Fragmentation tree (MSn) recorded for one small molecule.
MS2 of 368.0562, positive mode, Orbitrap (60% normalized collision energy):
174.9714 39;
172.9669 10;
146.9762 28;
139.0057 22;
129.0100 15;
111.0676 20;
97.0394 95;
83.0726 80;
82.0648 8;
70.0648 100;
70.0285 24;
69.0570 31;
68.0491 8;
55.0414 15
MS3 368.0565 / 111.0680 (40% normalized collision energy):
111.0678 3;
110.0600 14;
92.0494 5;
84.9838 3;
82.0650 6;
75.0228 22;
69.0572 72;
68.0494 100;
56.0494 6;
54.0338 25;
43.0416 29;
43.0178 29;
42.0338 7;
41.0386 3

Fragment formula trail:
C16H16Cl2N3O3+, minus C10H7Cl2N2O2 gives C6H9NO+
Q: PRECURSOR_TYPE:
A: [M+H]+
Q: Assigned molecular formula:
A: C16H15Cl2N3O3
Q: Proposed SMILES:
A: O=C(COc1ccc(Cl)cc1Cl)N1CCC(Oc2ccncn2)C1
